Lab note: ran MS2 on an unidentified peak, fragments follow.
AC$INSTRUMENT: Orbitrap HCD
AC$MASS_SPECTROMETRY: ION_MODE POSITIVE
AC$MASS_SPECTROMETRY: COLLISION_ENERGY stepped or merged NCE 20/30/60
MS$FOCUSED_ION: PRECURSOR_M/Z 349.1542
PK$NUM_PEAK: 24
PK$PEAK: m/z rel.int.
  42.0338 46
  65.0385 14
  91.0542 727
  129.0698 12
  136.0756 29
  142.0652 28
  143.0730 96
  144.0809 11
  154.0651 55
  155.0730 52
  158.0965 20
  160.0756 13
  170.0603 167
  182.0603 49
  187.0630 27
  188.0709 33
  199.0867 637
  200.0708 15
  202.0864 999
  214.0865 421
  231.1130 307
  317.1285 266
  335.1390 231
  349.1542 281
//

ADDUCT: [M+H]+
NEUTRAL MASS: 348.1474
NEUTRAL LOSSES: CH4O (methanol) to 317.1285
FORMULA: C21H20N2O3
GROUPS: ester, amide, methoxy, benzene ring, indole
SMILES: COC(=O)c1ccc2[nH]c3c(c2c1)CCN(C(=O)Cc1ccccc1)C3
